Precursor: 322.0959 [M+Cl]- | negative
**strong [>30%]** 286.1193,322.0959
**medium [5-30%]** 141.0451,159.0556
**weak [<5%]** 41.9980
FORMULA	C15H17N3O3
FRAGMENTS	286.1193 C15H16N3O3-, 159.0556 C9H7N2O-
NEUTRAL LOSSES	ClH (hydrogen chloride) to 286.1193
GROUPS	amide; alcohol; benzene ring; indole; piperidine
SMILES	C1CN(C(=O)c2cccc3cc[nH]c23)CCC1(O)C(N)=O
INSTRUMENT	Orbitrap ID-X
COLLISION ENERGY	NCE 15/20/60 merged
